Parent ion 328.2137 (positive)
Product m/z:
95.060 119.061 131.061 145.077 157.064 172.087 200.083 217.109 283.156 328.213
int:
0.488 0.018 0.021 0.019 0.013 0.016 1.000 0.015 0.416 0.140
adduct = [M+H]+
formula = C18H25N5O
fragments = 283.156 C16H19N4O+; 200.083 C11H10N3O+; 95.060 C5H7N2+
smiles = c1cc(C(=O)NCC(C2CC2)N(C)C)cnc1-n1nc(C)cc1C
instrument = Bruker timsTOF Pro 2
collision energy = 20/40/60 eV combined
ccs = 190.9
